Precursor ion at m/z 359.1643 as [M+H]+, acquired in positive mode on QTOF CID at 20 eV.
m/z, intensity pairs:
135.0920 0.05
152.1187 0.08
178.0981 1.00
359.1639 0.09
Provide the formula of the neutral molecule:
C19H23ClN4O
Known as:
4-(1H-pyrazol-5-yl)-N-[(1r,3r)-3-(4-chlorophenyl)cyclobutyl]piperidine-1-carboxamide
Which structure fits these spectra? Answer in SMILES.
O=C(NC1CC(c2ccc(Cl)cc2)C1)N1CCC(c2ccn[nH]2)CC1
